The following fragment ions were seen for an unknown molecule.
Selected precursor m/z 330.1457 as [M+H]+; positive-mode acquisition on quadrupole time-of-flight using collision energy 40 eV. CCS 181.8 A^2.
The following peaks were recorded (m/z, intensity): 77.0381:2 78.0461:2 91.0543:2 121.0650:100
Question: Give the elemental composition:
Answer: C17H19N3O4
Question: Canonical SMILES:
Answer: COc1ccc(Cn2cc(C(=O)N3CCC(C(=O)O)C3)cn2)cc1
